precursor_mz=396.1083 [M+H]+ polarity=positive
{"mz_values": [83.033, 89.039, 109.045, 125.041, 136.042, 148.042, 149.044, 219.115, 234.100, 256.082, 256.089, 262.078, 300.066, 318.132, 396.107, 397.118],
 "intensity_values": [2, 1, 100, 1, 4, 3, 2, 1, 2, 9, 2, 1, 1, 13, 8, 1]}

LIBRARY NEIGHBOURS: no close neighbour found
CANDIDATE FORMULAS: C19H19F2NO4S (+1.9 ppm), C19H14FN5O4 (-5.0 ppm), C13H24F3NO5S2 (-9.6 ppm); 162 CHNOPSFCl formulas within 10 ppm
FORMULA: C19H19F2NO4S
PRECURSOR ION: C19H20F2NO4S+
FRAGMENTS: 318.132 C18H18F2NO2+; 136.042 C4H10NO2S+; 109.045 C7H6F+
SMILES: c1cccc(CN(C(=O)COc2ccc(F)cc2)C2CCS(=O)(=O)C2)c1F
INSTRUMENT: Bruker timsTOF Pro 2
COLLISION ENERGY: 20 eV
CCS: 191.9
